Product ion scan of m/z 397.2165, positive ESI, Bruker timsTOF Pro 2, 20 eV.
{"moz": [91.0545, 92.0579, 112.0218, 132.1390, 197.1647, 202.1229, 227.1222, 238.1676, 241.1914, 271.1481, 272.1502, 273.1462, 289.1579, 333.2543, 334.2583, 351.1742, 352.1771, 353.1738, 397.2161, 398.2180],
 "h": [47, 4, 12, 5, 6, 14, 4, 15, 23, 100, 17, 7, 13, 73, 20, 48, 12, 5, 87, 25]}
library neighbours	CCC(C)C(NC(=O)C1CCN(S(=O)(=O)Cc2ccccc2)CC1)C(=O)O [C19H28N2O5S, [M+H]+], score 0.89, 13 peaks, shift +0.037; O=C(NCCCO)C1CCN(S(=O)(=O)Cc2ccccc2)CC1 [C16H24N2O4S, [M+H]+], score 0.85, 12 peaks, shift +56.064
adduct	[M+H]+
candidate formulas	C20H32N2O4S (+2.4 ppm), C19H34ClFO5 (+3.4 ppm), C18H35ClFN2O2P (-4.2 ppm); 70 CHNOPSFCl formulas within 10 ppm
formula	C20H32N2O4S
neutral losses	C2H6O (ethanol) to 351.1742
diagnostic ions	91.0545 = benzyl/tropylium
groups	amide, sulfonamide, benzene ring, piperidine
smiles	c1cccc(CS(=O)(=O)N2CCC(C(=O)NC(COCC)C(C)C)CC2)c1
